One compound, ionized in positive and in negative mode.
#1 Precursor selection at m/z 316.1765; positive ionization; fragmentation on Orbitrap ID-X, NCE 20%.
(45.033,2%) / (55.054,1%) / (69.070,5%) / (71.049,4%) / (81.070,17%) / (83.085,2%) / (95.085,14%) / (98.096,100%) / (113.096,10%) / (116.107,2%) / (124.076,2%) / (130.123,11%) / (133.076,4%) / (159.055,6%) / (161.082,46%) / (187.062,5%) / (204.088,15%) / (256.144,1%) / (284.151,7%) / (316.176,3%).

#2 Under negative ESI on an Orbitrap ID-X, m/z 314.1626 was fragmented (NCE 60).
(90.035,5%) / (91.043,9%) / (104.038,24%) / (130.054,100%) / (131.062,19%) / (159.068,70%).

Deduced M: 315.1692 from 316.1765 as [M+H]+, 315.1699 from 314.1626 as [M-H]-.
Q: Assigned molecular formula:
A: C16H21N5O2
Q: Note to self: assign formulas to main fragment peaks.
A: from the [M-H]- precursor, 159.068 C8H7N4-, 131.062 C8H7N2-, 130.054 C8H6N2-, 104.038 C6H4N2-, 91.043 C6H5N-
Q: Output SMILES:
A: C(CC1(CNC(=O)Nc2cccc(-n3ccnn3)c2)CC1)OC
